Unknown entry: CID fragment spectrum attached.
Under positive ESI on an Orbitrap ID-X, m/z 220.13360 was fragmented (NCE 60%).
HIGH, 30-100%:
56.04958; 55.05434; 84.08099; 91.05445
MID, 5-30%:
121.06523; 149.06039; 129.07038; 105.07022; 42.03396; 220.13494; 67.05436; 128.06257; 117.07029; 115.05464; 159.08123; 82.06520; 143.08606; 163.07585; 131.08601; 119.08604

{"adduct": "[M+H]+", "formula": "C13H17NO2", "smiles": "COC(=O)c1ccc(C2CCNCC2)cc1"}
